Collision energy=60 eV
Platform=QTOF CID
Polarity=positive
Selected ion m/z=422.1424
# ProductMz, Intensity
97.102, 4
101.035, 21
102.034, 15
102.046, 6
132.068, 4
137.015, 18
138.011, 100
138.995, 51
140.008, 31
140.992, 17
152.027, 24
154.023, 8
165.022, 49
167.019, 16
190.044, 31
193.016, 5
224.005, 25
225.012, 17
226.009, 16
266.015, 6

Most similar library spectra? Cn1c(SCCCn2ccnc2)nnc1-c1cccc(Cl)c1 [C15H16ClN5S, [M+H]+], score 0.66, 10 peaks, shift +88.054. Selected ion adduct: [M+H]+. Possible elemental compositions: C15H23F4NO8 (-2.0 ppm), C10H26ClFN9O2PS (+2.6 ppm), C19H24ClN5O2S (+2.8 ppm), C20H27Cl2F2NO2 (-8.5 ppm), C12H21FN9O5P (-8.6 ppm); 175 CHNOPSFCl formulas within 10 ppm. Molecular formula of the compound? C19H24ClN5O2S. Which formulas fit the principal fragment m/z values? 266.015 C11H9ClN3OS+, 224.005 C9H7ClN3S+, 190.044 C9H8N3S+, 101.035 C3H5N2O2+, 97.102 C7H13+. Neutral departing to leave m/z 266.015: C8H16N2O. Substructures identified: amide; imide; urea; thioether; benzene ring; aryl chloride. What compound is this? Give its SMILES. CC1CCCCC1NC(=O)NC(=O)CSc1nnc(-c2ccccc2Cl)n1C.
